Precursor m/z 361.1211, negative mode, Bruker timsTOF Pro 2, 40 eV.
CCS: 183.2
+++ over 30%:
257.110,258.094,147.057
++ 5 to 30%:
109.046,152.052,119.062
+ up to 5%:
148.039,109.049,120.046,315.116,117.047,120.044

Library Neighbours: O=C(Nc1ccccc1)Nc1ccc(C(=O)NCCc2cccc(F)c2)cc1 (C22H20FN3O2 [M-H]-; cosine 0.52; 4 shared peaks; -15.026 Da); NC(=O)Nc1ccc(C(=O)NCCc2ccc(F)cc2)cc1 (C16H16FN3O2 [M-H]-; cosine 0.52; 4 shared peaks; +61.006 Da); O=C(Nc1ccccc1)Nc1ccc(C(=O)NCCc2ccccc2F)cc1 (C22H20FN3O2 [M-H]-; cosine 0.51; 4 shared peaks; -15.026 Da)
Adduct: [M+HCOO]-
Formula: C17H17FN2O3
Smiles: Cc1cc(C(=O)NCc2cccc(OCC(N)=O)c2)ccc1F
Name: N-{[3-(carbamoylmethoxy)phenyl]methyl}-4-fluoro-3-methylbenzamide
